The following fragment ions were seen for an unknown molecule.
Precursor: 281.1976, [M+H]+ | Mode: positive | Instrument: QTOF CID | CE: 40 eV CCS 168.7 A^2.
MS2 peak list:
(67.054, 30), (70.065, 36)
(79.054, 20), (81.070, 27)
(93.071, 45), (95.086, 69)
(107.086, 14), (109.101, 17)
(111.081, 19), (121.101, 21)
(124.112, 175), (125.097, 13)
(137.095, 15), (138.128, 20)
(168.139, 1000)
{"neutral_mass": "280.1899", "formula": "C14H24N4O2", "rdbe": "5", "groups": "tertiary amine, aniline nitrogen, pyrrolidine", "smiles": "n1c(N(C)C)noc1CN1CCC2(CCOCC2)C1C"}
